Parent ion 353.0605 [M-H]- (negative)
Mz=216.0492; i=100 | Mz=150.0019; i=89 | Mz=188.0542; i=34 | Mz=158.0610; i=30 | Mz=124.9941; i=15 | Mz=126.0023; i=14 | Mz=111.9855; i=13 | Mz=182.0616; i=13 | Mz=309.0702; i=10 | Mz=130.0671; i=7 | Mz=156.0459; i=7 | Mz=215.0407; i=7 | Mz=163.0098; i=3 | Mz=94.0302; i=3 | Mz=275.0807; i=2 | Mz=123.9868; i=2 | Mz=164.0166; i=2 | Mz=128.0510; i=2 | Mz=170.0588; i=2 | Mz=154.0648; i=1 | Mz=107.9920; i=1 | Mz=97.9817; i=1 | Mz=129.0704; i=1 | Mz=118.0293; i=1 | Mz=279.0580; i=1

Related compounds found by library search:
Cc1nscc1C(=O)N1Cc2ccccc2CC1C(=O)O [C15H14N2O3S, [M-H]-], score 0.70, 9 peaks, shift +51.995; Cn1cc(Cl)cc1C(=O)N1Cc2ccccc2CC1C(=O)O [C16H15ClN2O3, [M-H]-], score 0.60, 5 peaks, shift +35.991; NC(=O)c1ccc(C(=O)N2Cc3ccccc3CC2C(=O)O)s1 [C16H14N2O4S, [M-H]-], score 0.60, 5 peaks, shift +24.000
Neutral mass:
354.0674
What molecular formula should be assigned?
C18H14N2O4S
Precursor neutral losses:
CO2 (carbon dioxide) to 309.0702
Which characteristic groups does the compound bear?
carboxylic acid; amide; benzene ring; furan; thiazole
Candidate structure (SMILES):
O=C(O)C1Cc2ccccc2CN1C(=O)c1cnc(-c2ccco2)s1
Which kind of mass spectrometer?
Bruker timsTOF Pro 2
CE:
40 eV
Collision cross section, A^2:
186.8
